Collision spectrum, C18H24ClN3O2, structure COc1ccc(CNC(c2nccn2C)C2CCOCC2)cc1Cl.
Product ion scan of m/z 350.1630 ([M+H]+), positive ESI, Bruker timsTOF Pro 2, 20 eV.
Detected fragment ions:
BIG PEAKS [30-100%]: m/z 179.1184 [C10H15N2O+]
MID-SIZE PEAKS [5-30%]: m/z 350.1632 [C18H25ClN3O2+] / 155.0263 [C8H8ClO+] / 83.0615 [C4H7N2+] / 149.1080 [C9H13N2+] / 268.1105 [C14H19ClNO2+]
SMALL PEAKS [0-5%]: m/z 161.1079 [C10H13N2+]
Collision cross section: 179.2
